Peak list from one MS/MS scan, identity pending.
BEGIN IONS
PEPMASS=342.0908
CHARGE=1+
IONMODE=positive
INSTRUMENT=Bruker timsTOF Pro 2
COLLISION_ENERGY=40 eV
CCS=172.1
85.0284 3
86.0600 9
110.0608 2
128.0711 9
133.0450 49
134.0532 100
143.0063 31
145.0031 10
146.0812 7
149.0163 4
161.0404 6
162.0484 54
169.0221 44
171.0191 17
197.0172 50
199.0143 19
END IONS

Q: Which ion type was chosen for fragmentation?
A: [M+H]+
Q: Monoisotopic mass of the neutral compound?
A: 341.0830
Q: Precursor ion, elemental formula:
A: C16H18ClFNO4+
Q: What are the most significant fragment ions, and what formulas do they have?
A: 197.0172 C10H7ClFO+, 134.0532 C9H7F+, 133.0450 C9H6F+
Q: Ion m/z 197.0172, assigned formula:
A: C10H7ClFO+
Q: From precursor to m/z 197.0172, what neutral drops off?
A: C6H11NO3
Q: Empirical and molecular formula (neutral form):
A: C16H17ClFNO4
Q: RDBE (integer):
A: 8
Q: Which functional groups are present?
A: carboxylic acid, amide, benzene ring, morpholine, aryl fluoride, aryl chloride
Q: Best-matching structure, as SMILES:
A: O=C(O)CC1CN(C(=O)C2CC2c2c(F)cccc2Cl)CCO1
